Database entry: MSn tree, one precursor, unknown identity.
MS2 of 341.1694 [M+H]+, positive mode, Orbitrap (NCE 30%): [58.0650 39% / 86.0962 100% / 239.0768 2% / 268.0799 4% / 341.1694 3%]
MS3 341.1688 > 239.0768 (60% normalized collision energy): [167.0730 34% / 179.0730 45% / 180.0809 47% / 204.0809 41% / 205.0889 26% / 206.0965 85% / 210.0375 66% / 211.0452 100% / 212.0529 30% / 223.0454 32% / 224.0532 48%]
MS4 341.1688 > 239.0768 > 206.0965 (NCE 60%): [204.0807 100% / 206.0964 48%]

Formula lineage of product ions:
C20H25N2OS+ -(C5H12NO)-> C15H13NS+ -(HS)-> C15H12N+
Q: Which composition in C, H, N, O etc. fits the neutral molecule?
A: C20H24N2OS
Q: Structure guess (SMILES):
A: CCC(=O)c1ccc2c(c1)N(CCCN(C)C)c1ccccc1S2
Q: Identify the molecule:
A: Propionylpromazine
